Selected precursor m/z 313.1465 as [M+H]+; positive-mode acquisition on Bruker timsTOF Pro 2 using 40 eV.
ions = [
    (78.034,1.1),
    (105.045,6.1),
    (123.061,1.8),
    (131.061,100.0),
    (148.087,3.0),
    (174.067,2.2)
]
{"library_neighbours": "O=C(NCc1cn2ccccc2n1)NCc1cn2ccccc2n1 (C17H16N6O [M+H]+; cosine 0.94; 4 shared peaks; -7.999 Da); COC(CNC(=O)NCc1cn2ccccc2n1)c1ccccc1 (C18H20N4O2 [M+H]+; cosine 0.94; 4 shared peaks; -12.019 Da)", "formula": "C17H17FN4O", "smiles": "c1ccn2cc(CNC(=O)NCCc3ccccc3F)nc2c1"}
